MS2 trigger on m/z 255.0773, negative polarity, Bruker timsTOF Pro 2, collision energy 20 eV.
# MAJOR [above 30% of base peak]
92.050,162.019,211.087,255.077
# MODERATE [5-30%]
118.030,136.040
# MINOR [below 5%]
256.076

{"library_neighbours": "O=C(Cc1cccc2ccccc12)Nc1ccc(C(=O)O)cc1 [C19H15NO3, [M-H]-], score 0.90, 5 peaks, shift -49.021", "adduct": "[M-H]-", "formula": "C14H12N2O3", "fragments": "211.087 C13H11N2O-, 162.019 C8H4NO3-, 136.040 C7H6NO2-, 118.030 C7H4NO-, 92.050 C6H6N-", "neutral_losses": "CO2 (carbon dioxide) to 211.087", "smiles": "O=C(Cc1cccnc1)Nc1ccc(C(=O)O)cc1"}
